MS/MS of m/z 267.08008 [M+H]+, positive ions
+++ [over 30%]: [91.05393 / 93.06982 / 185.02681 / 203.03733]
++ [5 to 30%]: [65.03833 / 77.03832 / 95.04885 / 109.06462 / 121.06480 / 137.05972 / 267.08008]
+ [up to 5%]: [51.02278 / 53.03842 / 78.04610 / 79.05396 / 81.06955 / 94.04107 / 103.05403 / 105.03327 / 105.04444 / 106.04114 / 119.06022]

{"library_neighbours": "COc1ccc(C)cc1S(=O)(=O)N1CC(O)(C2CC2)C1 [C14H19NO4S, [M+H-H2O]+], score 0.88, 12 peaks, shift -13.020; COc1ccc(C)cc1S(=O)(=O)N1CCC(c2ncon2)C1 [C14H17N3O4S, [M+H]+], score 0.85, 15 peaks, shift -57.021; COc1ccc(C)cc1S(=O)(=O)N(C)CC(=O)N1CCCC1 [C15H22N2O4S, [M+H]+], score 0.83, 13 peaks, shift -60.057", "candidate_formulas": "C12H11F5O (-0.8 ppm), C6H13F3N2O6 (+0.9 ppm), C12H14N2O3S (+1.1 ppm), C10H16F2N2S2 (+1.9 ppm), C13H7FN6 (+4.4 ppm); 14 CHNOPSFCl formulas within 5 ppm", "formula": "C12H14N2O3S", "fragments": "185.02681 C8H9O3S+, 93.06982 C7H9+, 91.05393 C7H7+", "diagnostic_ions": "77.03832 = phenyl", "groups": "methoxy; benzene ring; pyrazole", "smiles": "COc1ccc(C)cc1S(=O)(=O)n1ccc(C)n1", "instrument": "Orbitrap ID-X", "collision_energy": "stepped or merged NCE 15/20/60"}
